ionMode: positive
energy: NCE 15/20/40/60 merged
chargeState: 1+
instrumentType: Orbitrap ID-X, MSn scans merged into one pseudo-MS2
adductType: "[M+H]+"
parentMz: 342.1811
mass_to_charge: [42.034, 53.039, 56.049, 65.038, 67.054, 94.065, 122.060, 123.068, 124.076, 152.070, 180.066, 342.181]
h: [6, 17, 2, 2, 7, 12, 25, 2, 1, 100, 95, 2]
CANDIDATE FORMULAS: C19H23N3O3 (-0.3 ppm), C11H27N5O5S (+1.6 ppm), C14H23F4N3O2 (+3.5 ppm), C14H32ClN3S2 (+3.5 ppm), C19H26ClF2N (+4.8 ppm); 19 CHNOPSFCl formulas within 5 ppm
FORMULA: C19H23N3O3
SMILES: c1ccc(N2CCN(C(=O)COc3c(C)n(C)ccc3=O)CC2)cc1
